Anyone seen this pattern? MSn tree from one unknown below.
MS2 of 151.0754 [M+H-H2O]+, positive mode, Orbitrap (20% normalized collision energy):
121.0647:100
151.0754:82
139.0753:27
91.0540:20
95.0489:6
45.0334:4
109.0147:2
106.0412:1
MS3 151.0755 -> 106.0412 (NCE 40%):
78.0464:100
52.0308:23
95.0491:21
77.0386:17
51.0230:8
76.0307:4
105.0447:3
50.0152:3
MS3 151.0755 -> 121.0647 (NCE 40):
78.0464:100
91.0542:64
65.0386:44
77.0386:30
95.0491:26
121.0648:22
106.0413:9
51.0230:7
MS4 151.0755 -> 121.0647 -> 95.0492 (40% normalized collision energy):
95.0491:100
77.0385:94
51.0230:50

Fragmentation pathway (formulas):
C9H11O2+ -(C2H5O)-> C7H6O+
C9H11O2+ -(CH2O)-> C8H9O+ -(C2H2)-> C6H7O+
formula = C9H12O3
class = Methoxybenzenes
smiles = COc1ccc(CO)c(OC)c1
name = 2,4-Dimethoxybenzyl alcohol
